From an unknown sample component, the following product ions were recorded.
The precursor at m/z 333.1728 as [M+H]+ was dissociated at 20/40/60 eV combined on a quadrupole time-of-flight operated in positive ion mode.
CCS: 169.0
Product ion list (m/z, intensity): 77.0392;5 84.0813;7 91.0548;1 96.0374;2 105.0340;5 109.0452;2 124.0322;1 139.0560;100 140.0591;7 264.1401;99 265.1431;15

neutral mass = 332.1649
precursor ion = C17H22FN4O2+
fragments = 264.1401 C15H19FNO2+; 139.0560 C8H8FO+; 105.0340 C7H5O+; 84.0813 C5H10N+
formula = C17H21FN4O2
rdbe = 9
groups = amide; methoxy; benzene ring; pyrrolidine; aryl fluoride
name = 3-(3-fluoro-4-methoxyphenyl)-1-[(2S)-2-[(1H-1,2,3-triazol-1-yl)methyl]pyrrolidin-1-yl]propan-1-one
smiles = COc1ccc(CCC(=O)N2CCCC2Cn2ccnn2)cc1F
